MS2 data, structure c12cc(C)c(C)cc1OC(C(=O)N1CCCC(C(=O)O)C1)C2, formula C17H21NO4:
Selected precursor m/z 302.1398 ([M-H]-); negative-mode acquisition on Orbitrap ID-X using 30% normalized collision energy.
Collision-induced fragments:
big peaks [> 30 %] | 258.150 [C16H20NO2-]
mid-size peaks [5–30 %] | 147.081 [C10H11O-],172.077 [C11H10NO-],240.139 [C16H18NO-],302.140 [C17H20NO4-]
small peaks [≤ 5 %] | 128.071 [C6H10NO2-],190.086 [C11H12NO2-]
